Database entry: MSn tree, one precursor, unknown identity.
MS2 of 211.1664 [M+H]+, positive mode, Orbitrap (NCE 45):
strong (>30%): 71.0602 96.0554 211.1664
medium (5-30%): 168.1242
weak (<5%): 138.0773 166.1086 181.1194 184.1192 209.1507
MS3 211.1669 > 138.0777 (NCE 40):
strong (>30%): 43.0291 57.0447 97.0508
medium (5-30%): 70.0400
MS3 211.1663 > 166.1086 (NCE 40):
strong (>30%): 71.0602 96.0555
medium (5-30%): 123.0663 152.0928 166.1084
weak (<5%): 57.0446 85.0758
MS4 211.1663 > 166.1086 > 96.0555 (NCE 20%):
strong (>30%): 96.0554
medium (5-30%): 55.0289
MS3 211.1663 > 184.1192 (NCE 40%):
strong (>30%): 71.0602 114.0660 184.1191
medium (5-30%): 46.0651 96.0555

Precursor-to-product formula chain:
C9H19N6+ -(C2H7N)-> C7H12N5+
Predicted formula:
C9H18N6
So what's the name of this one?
altretamine
Structure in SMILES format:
CN(C)c1nc(N(C)C)nc(N(C)C)n1
